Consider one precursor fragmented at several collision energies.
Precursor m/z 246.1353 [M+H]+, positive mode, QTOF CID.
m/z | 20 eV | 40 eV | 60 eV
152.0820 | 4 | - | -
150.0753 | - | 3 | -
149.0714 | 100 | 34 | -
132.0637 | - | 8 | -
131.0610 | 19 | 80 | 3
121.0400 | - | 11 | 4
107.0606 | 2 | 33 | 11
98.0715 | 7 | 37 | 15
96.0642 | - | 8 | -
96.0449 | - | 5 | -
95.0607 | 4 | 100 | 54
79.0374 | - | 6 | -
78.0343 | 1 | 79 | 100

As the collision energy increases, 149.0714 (C8H9N2O+) gives way to 78.0343 (C5H4N+) as the dominant ion.
{"formula": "C12H15N5O", "name": "3-(3,5-dimethyl-1H-1,2,4-triazol-1-yl)-N-(pyridin-2-yl)propanamide", "smiles": "Cc1nc(C)n(CCC(=O)Nc2ccccn2)n1"}
